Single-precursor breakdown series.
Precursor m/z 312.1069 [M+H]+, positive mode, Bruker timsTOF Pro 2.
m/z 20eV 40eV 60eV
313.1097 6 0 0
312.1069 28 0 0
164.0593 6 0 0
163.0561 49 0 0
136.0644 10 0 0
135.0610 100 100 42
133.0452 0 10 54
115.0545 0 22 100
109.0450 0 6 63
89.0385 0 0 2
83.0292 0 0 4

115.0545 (C9H7+) becomes the base peak at high energy, while 135.0610 (C9H8F+) holds that role at low energy.
Can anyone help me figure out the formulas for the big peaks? 163.0561 C10H8FO+; 135.0610 C9H8F+; 133.0452 C9H6F+; 115.0545 C9H7+; 109.0450 C7H6F+. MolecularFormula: C15H18FNO3S. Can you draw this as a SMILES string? c1(C2(C(=O)NCC3CCS(=O)(=O)C3)CC2)ccc(F)cc1.
